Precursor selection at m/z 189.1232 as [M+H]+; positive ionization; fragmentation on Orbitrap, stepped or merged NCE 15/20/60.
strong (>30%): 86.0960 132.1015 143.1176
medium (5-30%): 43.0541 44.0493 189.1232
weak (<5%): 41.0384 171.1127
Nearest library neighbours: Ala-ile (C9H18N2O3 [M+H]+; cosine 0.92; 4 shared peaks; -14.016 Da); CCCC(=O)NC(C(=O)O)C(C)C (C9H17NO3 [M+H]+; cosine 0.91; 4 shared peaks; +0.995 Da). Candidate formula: C8H16N2O3. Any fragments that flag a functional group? 86.0960 = leucine/isoleucine immonium. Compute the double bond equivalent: 2. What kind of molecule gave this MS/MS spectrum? Carboxylic acids and derivatives. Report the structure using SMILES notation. NCC(=O)NC(CC(C)C)C(=O)O. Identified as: Glycyl-L-leucine.
